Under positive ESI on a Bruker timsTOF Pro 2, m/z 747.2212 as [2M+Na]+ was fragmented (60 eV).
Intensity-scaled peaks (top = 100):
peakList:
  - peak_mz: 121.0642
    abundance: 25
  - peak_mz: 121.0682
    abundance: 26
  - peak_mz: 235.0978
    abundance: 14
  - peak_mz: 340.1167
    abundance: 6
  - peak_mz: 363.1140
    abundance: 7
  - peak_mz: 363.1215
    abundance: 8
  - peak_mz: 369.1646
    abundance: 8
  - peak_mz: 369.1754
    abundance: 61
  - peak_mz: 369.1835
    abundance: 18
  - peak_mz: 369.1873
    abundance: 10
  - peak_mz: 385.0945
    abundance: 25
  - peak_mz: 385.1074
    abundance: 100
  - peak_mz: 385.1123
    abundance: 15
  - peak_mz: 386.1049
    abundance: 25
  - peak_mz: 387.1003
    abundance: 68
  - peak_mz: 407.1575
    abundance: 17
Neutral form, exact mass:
362.1146
From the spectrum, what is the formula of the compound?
C17H19ClN4O3
Ion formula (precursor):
C34H38Cl2N8NaO6+
Exercise: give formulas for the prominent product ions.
235.0978 C14H11N4+; 121.0642 C8H9O+
Canonical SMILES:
COc1cccc(CNC(=O)c2nc(N3CCOCC3)ncc2Cl)c1
